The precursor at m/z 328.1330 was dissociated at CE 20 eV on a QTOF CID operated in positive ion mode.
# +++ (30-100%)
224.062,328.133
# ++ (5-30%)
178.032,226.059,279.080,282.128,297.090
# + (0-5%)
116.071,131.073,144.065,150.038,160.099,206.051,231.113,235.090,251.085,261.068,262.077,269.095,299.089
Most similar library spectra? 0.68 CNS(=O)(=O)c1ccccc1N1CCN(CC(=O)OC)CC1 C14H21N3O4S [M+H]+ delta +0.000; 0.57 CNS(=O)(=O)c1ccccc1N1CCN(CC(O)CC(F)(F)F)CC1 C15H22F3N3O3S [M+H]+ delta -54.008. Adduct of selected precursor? [M+H]+. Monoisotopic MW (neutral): 327.1253. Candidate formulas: C14H21N3O4S (+1.4 ppm), C19H18FNO3 (-4.1 ppm), C16H19F2NO4 (-7.6 ppm); 50 CHNOPSFCl formulas within 10 ppm. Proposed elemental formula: C14H21N3O4S. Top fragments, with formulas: 297.090 C13H17N2O4S+, 282.128 C13H20N3O2S+, 279.080 C13H15N2O3S+, 269.095 C12H17N2O3S+, 251.085 C12H15N2O2S+, 224.062 C10H12N2O2S+, 178.032 C9H8NOS+, 160.099 C10H12N2+. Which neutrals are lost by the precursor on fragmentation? CH5N (methylamine) to 297.090; CH2O2 (formic acid (or H2O + CO)) to 282.128. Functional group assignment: carboxylic acid, tertiary amine, aniline nitrogen, sulfonamide, benzene ring, piperazine. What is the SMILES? CNS(=O)(=O)c1ccccc1N1CCN(C(C)C(=O)O)CC1.
